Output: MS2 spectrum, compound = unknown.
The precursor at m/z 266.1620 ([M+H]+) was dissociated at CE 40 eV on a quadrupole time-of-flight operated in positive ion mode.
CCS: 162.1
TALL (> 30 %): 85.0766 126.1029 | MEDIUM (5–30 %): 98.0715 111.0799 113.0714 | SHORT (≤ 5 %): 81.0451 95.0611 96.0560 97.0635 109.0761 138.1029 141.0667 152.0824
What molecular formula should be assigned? C12H19N5O2. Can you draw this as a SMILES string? CCc1cc(NC(=O)CN2CCNCC2=O)n(C)n1. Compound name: N-(3-ethyl-1-methyl-1H-pyrazol-5-yl)-2-(2-oxopiperazin-1-yl)acetamide.
